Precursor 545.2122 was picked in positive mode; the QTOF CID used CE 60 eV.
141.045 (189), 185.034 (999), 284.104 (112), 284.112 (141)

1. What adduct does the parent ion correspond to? [2M+Na]+
2. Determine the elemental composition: C13H15N3O3
3. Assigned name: (2R)-2-({imidazo[1,2-a]pyridin-2-yl}formamido)-3-methylbutanoic acid
4. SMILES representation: CC(C)C(NC(=O)c1cn2ccccc2n1)C(=O)O
